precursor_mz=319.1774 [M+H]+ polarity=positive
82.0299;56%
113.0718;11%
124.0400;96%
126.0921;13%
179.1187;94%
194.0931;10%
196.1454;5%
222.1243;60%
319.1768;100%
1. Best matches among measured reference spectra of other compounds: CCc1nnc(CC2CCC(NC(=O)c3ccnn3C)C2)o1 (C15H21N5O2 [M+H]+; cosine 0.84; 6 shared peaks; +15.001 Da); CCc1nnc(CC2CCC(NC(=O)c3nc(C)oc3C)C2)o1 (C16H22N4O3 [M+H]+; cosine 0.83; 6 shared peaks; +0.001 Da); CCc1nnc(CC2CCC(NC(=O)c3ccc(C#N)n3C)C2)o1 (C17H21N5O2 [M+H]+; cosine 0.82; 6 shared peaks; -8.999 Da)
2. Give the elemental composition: C16H22N4O3
3. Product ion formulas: 222.1243 C11H16N3O2+; 179.1187 C10H15N2O+; 124.0400 C6H6NO2+
4. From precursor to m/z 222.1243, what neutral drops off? C5H7NO
5. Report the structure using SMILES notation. CCc1nnc(CC2CCC(NC(=O)c3c(C)noc3C)C2)o1
6. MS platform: Bruker timsTOF Pro 2
7. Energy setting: 20/40/60 eV combined
8. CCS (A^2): 178.0
